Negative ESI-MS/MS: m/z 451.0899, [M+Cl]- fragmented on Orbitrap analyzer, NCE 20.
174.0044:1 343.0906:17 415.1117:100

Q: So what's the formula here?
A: C21H21FN2O4S
Q: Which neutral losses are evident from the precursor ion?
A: ClH (hydrogen chloride) to 415.1117
Q: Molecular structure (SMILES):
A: O=C(O)CCn1c2c(c3ccccc31)CC(NS(=O)(=O)c1ccc(F)cc1)CC2
Q: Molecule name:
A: Ramatroban
